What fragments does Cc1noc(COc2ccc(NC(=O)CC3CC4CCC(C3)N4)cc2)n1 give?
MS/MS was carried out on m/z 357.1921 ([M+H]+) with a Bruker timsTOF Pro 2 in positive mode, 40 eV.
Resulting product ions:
strong (>30%): 152.1075 [C9H14NO+]
medium (5-30%): 109.1014 [C8H13+] 93.0702 [C7H9+] 109.0651 [C7H9O+] 124.1123 [C8H14N+] 81.0702 [C6H9+] 110.0981 [C7H12N+] 135.0807 [C9H11O+] 107.0857 [C8H11+] 204.0772 [C10H10N3O2+] 96.0446 [C5H6NO+] 67.0546 [C5H7+] 91.0547 [C7H7+] 79.0544 [C6H7+]
weak (<5%): 148.0396 [C8H6NO2+] 339.1814 [C19H23N4O2+] 77.0388 [C6H5+] 109.0528 108.0443 [C6H6NO+]
Ion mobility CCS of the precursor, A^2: 197.3
